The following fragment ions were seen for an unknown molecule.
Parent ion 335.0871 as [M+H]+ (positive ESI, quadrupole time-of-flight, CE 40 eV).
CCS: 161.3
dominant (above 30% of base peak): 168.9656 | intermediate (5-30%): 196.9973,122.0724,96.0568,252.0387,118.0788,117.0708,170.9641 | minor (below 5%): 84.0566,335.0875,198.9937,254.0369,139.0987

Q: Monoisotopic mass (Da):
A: 334.0793
Q: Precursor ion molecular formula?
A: C15H20BrN4+
Q: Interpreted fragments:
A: 252.0387 C12H15BrN+, 196.9973 C9H10Br+, 168.9656 C7H6Br+, 122.0724 C6H8N3+, 96.0568 C4H6N3+
Q: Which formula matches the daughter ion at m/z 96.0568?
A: C4H6N3+
Q: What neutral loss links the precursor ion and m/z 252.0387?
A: C3H5N3
Q: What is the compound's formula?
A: C15H19BrN4
Q: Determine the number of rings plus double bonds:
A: 8
Q: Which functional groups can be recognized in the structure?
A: secondary amine; benzene ring; aryl bromide
Q: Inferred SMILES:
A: CC(Cc1ccc(Br)cc1)NC1CCc2ncnn2C1
